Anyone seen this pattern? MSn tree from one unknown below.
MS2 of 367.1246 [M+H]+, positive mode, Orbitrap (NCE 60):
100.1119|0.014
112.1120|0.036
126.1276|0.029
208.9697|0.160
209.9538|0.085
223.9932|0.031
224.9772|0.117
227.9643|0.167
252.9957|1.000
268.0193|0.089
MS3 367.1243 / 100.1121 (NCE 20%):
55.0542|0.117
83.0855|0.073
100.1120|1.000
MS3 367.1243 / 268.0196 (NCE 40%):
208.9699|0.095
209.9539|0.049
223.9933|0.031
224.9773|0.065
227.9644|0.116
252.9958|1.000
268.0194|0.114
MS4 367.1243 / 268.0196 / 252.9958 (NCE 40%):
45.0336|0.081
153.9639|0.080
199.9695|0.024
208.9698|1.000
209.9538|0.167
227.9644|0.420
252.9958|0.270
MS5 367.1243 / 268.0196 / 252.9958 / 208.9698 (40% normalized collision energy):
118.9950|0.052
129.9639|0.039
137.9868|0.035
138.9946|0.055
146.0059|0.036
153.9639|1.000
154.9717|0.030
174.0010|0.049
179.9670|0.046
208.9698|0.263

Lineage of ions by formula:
C18H24ClN2O2S+, minus C12H10ClNO2S gives C6H14N+
C18H24ClN2O2S+, minus C6H13N gives C12H11ClNO2S+, minus CH3 gives C11H8ClNO2S+, minus C2H4O gives C9H4ClNOS+
formula	C18H23ClN2O2S
smiles	COc1c(C(=O)NCCN2CCCCC2C)sc2cc(Cl)ccc12
